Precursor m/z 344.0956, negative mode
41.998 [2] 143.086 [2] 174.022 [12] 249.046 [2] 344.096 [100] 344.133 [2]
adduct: [M-H]-
formula: C18H19NO4S
precursor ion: C18H18NO4S-
smiles: O=C(NS(=O)(=O)c1cc(C)oc1C)C1CC12CCc1ccccc12
instrument: Orbitrap ID-X
collision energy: NCE 20
